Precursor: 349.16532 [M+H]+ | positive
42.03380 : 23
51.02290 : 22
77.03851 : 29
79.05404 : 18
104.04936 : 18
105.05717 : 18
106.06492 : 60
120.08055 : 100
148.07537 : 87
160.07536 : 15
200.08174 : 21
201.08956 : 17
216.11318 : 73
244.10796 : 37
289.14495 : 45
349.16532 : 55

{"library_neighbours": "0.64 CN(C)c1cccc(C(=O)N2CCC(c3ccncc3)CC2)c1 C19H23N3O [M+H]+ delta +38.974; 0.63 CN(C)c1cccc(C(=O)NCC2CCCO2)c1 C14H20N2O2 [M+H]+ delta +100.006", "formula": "C20H20N4O2", "class": "Organoheterocyclic compounds > Pyrrolidines > Phenylpyrrolidines", "smiles": "CN(C)c1cccc(-c2nc(C3CC(=O)N(c4ccccc4)C3)no2)c1", "instrument": "Orbitrap ID-X, MSn scans merged into one pseudo-MS2", "collision_energy": "stepped or merged NCE 20/30/40/60"}
